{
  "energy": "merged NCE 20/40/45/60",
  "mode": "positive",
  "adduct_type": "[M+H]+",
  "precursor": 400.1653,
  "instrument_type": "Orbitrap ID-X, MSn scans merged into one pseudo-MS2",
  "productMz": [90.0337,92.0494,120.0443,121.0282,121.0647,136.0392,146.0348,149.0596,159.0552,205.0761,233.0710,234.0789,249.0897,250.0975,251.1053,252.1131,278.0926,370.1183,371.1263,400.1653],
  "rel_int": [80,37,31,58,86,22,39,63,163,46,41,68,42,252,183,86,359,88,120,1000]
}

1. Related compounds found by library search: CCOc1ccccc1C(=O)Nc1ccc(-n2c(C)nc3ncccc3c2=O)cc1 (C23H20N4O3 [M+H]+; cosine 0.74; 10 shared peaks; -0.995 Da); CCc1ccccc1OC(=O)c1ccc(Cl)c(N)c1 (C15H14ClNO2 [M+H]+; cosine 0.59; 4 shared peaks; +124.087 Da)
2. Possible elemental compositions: C24H21N3O3 (-0.7 ppm), C12H21F4N9S (+0.9 ppm), C9H22F5N9OS (-2.0 ppm), C18H27Cl2N5O (-3.1 ppm), C15H30ClN3O5S (-3.6 ppm); 58 CHNOPSFCl formulas within 5 ppm
3. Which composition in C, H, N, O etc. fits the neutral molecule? C24H21N3O3
4. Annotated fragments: 278.0926 C16H12N3O2+; 250.0975 C15H12N3O+; 159.0552 C9H7N2O+
5. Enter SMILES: c1cccc(C(=O)Nc2cccc(-n3c(C)nc4ccccc4c3=O)c2)c1OCC
